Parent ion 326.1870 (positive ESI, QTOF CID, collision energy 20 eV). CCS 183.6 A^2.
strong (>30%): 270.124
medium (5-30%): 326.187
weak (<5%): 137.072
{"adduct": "[M+H-NH3]+", "neutral_mass": "342.2056", "candidate_formulas": "C10H28FN8O2P (+1.7 ppm), C19H26N4O2 (+2.0 ppm), C13H28F2N4O4 (-4.6 ppm), C16H27F5N2 (-9.3 ppm); 35 CHNOPSFCl formulas within 10 ppm", "formula": "C19H26N4O2", "fragments": "270.124 C15H16N3O2+", "groups": "amide; benzene ring; pyrazole", "smiles": "n1(C(C)(C)C)nc(C(=O)Nc2cccc(C)c2C(N)=O)cc1C(C)C"}
